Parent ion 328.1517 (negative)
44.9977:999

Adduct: [M+HCOO]-. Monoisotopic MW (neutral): 283.1532. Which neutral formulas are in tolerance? C13H27ClFNS (-0.6 ppm), C13H21N3O4 (+1.0 ppm), C10H22FN3O5 (-3.0 ppm), C16H20F3N (-4.5 ppm); 8 CHNOPSFCl formulas within 5 ppm. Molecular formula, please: C13H21N3O4. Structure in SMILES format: COCC(=O)N1CCN(C(=O)C2CCCC(=O)N2)CC1. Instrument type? Orbitrap ID-X. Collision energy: stepped or merged NCE 15/20/60.
